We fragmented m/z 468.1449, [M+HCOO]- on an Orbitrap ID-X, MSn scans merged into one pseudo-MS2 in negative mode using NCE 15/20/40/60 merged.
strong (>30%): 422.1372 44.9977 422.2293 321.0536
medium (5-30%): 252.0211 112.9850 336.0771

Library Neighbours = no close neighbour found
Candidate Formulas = C11H27ClFN7O5S (0.0 ppm), C22H22ClN5O2 (+1.2 ppm), C13H23F5N5O3P (+2.0 ppm), C11H25Cl2F2N9O2 (-2.2 ppm), C20H26FN3O2S2 (+3.9 ppm); 87 CHNOPSFCl formulas within 5 ppm
Formula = C22H22ClN5O2
Fragments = 422.1372 C22H21ClN5O2-, 321.0536 C17H10ClN4O-
Class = 1,4-benzodiazepines
Smiles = CCNC(=O)CC1N=C(c2ccc(Cl)cc2)c2cc(OC)ccc2-n2c(C)nnc21
